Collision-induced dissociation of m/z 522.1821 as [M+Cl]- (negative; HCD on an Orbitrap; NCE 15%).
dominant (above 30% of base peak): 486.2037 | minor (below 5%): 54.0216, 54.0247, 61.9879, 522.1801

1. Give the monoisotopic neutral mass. 487.2132
2. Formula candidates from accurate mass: C19H34N7O4PS (-0.7 ppm), C26H26FN7O2 (-1.0 ppm), C12H32F3N9O6S (-4.4 ppm); 111 CHNOPSFCl formulas within 5 ppm
3. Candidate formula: C26H26FN7O2
4. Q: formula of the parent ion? C26H26ClFN7O2-
5. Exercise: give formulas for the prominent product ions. 486.2037 C26H25FN7O2-
6. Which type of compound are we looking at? Diazinanes / Piperazines
7. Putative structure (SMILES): C=CC(=O)Nc1cccc(Oc2nc(Nc3ccc(N4CCN(C)CC4)c(F)c3)nc3[nH]ccc23)c1
8. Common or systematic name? Avitinib
